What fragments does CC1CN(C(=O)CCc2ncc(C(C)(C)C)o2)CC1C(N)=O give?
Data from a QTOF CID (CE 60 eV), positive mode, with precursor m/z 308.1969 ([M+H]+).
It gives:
DOMINANT (above 30% of base peak): m/z 134.0973 [C9H12N+],98.0970 [C6H12N+],81.0702 [C6H9+],79.0546 [C6H7+]
INTERMEDIATE (5-30%): m/z 135.0806 [C9H11O+],120.0814 [C8H10N+],112.0759 [C6H10NO+],110.0968 [C7H12N+],107.0858,106.0661 [C7H8N+],100.0396,96.0810 [C6H10N+],94.0653 [C6H8N+],91.0546,84.0809 [C5H10N+],77.0390 [C6H5+]
